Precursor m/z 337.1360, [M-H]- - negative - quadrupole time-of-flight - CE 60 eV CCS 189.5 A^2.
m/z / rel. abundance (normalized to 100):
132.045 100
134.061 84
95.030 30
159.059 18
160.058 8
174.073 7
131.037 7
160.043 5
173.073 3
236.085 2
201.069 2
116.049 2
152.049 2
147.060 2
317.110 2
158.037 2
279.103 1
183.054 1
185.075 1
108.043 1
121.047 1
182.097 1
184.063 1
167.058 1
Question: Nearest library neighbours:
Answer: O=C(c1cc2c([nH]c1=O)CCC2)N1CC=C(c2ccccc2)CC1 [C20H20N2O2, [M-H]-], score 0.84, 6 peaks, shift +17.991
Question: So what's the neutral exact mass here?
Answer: 338.1431
Question: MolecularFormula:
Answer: C20H19FN2O2
Question: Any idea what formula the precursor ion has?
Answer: C20H18FN2O2-
Question: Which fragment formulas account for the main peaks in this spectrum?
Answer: 174.073 C11H9FN-; 160.058 C10H7FN-; 134.061 C8H8NO-; 132.045 C8H6NO-; 131.037 C8H5NO-; 95.030 C6H4F-
Question: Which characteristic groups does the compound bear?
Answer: amide, benzene ring, pyridine, aryl fluoride
Question: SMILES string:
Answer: O=C(c1cc2c([nH]c1=O)CCC2)N1CC=C(c2ccc(F)cc2)CC1
